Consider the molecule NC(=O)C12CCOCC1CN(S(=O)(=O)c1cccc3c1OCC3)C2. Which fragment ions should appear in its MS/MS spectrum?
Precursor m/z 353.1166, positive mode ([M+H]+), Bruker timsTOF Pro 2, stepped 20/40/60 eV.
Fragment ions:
91.055;64 94.065;10 119.050;46 135.044;17 183.012;47 308.095;100 310.094;9 353.117;25
